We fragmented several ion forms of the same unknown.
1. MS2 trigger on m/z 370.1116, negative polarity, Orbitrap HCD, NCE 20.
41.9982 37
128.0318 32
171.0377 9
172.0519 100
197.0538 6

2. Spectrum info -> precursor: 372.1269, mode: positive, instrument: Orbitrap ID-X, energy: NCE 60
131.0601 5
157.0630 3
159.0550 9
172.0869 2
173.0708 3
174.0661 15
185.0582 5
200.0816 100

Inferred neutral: 371.1189 from 370.1116 as [M-H]-, 371.1196 from 372.1269 as [M+H]+
Question: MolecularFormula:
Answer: C18H15F2N5O2
Question: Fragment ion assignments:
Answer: from the [M-H]- precursor, 197.0538 C9H7F2N2O-, 172.0519 C9H6N3O-, 171.0377 C7H5F2N2O-, 128.0318 C6H4F2N-, 41.9982 CNO-
Question: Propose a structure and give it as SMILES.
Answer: O=C(NCCn1nc(-c2cccnc2)ccc1=O)Nc1ccc(F)cc1F
